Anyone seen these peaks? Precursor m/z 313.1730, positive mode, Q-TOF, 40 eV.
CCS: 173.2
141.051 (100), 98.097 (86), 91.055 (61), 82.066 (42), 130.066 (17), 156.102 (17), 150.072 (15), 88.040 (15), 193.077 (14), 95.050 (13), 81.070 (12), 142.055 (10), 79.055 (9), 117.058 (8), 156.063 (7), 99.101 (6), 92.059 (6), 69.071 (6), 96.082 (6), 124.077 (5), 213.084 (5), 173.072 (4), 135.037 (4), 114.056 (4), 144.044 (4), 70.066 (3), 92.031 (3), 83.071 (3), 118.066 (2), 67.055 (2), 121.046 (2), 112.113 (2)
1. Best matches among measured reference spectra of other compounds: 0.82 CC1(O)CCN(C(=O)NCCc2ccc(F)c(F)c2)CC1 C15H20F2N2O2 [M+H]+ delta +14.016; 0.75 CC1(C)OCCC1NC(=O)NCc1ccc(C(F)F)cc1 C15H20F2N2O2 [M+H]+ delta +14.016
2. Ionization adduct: [M+H]+
3. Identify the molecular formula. C16H22F2N2O2
4. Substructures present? methoxy; urea; benzene ring; piperidine
5. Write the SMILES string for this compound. C(=O)(NC(c1ccccc1)C(F)F)N1CCC(C)(OC)CC1
